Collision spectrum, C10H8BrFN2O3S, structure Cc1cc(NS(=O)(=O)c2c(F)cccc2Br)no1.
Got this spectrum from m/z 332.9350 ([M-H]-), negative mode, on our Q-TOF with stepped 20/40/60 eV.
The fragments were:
Large, >30%: 172.9407 [C6H3BrF-] / 78.9193 [Br-]. Medium, 5-30%: 332.9343 [C10H7BrFN2O3S-] / 284.9337 [C9H6BrN2O2S-] / 236.9031 [C6H3BrFO2S-] / 236.8995. Small, <5%: 312.9283 [C10H6BrN2O3S-].
Ion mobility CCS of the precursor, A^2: 157.8
